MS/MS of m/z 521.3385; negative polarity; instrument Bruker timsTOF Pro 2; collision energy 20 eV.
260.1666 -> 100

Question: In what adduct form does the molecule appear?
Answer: [2M-H]-
Question: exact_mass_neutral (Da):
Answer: 261.1729
Question: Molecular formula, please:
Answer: C16H23NO2
Question: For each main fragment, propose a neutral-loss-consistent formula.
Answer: 260.1666 C16H22NO2-
